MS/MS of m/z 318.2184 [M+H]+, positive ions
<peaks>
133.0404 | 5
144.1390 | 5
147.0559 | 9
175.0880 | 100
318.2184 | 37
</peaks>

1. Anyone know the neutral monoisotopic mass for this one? 317.2103
2. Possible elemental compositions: C15H28FN3O3 (-1.1 ppm), C18H27N3O2 (+2.5 ppm), C16H32NO3P (-2.7 ppm), C8H25F2N9O2 (+3.8 ppm), C15H31N3O2S (-8.1 ppm); 12 CHNOPSFCl formulas within 10 ppm
3. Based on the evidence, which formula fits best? C18H27N3O2
4. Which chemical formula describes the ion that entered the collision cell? C18H28N3O2+
5. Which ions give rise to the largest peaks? 175.0880 C10H11N2O+; 147.0559 C8H7N2O+; 144.1390 C8H18NO+; 133.0404 C7H5N2O+
6. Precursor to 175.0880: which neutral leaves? C8H17NO
7. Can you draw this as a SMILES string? CC(C)COC1CCN(C(=O)Nc2cnc3c(c2)CCCC3)C1
8. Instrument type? Bruker timsTOF Pro 2
9. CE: stepped 20/40/60 eV
10. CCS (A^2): 189.9
